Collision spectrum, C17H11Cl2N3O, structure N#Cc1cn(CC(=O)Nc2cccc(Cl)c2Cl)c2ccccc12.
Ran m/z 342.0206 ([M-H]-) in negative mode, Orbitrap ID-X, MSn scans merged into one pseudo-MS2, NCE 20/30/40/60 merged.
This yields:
m/z	norm. int.	label
65.0142	0.15
141.0452	1.00	C9H5N2-
144.0449	0.05
151.9902	0.28	C7H3ClNO-
153.0451	0.45	C10H5N2-
154.0528	0.04	C10H6N2-
155.0605	0.33	C10H7N2-
159.9713	0.06	C6H4Cl2N-
181.0397	0.35	C11H5N2O-
185.9505	0.06	C7H2Cl2NO-
306.0421	0.03	C17H9ClN3O-
342.0183	0.63	C17H10Cl2N3O-
